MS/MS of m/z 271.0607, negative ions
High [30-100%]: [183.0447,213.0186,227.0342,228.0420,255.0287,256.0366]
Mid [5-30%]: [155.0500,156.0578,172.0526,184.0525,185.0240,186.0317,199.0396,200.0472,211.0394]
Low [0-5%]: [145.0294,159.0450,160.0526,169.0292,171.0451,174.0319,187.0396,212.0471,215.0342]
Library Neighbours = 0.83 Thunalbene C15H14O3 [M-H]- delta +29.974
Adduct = [M-H]-
Formula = C15H12O5
Class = Phenylpropanoids and polyketides > Coumarins and derivatives
Np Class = Shikimates and Phenylpropanoids / Coumarins
Groups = phenol, methoxy, benzene ring
Smiles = COc1cc(O)c2c(=O)oc3cc(O)cc(C)c3c2c1
Name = Alternariol monomethyl ether
Main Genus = Alternaria
Instrument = Orbitrap ID-X
Collision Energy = 60% (normalized)
